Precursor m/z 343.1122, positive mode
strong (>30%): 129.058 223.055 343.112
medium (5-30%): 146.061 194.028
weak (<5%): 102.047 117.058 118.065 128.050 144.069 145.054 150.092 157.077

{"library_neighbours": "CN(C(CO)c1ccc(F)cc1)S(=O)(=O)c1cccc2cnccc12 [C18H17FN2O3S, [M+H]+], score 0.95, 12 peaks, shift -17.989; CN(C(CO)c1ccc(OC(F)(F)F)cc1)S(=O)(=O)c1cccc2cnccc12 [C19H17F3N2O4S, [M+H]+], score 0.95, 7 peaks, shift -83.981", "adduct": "[M+H]+", "neutral_mass": "342.1038", "formula": "C18H18N2O3S", "fragments": "194.028 C9H8NO2S+, 150.092 C9H12NO+, 129.058 C9H7N+", "smiles": "CN(C(CO)c1ccccc1)S(=O)(=O)c1cccc2cnccc12", "name": "N-(2-hydroxy-1-phenylethyl)-N-methylisoquinoline-5-sulfonamide", "instrument": "Bruker timsTOF Pro 2", "collision_energy": "stepped 20/40/60 eV", "ccs": "180.1"}
